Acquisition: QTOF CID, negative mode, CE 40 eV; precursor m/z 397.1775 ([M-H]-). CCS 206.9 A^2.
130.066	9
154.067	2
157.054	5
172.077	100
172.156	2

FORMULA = C22H26N2O5
GROUPS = carboxylic acid, amide, benzene ring, pyrrolidine
SMILES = CCc1ccc(-c2cc(C(=O)N3CC4(CCOCC4)CC3CC(=O)O)no2)cc1
